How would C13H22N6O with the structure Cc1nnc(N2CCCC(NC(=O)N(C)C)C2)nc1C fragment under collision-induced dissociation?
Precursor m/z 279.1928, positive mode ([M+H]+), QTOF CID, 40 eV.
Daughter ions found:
191.130 (100, C10H15N4+), 163.098 (78, C8H11N4+), 234.135 (63, C11H16N5O+), 137.083 (27, C6H9N4+), 109.076 (7, C6H9N2+), 81.045 (6, C4H5N2+), 72.045 (5, C3H6NO+), 110.072 (5, C5H8N3+), 122.072 (3, C6H8N3+), 121.076 (3, C7H9N2+), 82.065 (2, C5H8N+)
Collision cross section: 163.8
